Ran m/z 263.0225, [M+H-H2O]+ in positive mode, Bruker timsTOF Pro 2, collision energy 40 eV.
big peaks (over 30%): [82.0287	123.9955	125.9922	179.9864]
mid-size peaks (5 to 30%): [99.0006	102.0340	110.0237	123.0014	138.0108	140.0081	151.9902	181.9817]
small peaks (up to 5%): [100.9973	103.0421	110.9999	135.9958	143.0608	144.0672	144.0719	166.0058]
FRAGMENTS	179.9864 C8H3ClNO2+; 138.0108 C7H5ClN+; 123.9955 C6H3ClN+; 110.0237 C5H4NO2+; 82.0287 C4H4NO+
FORMULA	C12H9ClN2O4
RDBE	9
GROUPS	carboxylic acid; amide; benzene ring; aryl chloride
SMILES	Cc1cc(C(=O)Nc2ccc(Cl)c(C(=O)O)c2)on1
